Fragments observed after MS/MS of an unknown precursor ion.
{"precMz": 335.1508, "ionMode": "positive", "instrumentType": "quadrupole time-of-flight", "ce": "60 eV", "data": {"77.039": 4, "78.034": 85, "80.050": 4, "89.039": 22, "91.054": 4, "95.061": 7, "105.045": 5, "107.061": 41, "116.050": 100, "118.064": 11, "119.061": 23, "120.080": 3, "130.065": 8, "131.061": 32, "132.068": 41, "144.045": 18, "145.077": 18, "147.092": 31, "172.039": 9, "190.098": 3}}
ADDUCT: [M+H]+
FORMULA: C19H18N4O2
RDBE: 13
GROUPS: amide, aniline nitrogen, benzene ring, pyridine, pyrrolidine
SMILES: O=C(NC1CCN(c2ccccn2)C1)c1coc(-c2ccccc2)n1
